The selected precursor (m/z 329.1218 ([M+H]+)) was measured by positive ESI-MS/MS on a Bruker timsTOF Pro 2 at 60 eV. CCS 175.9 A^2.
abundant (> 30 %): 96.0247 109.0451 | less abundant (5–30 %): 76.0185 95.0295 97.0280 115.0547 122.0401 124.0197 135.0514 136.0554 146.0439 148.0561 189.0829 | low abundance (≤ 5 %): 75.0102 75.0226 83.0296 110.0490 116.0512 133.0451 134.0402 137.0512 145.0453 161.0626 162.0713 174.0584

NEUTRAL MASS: 328.1136
FORMULA: C17H14F2N4O
RDBE: 12
GROUPS: amide, benzene ring, pyridine, pyrazole, aryl fluoride
SMILES: O=C(NCCc1ccn(-c2ccc(F)cc2)n1)c1cncc(F)c1
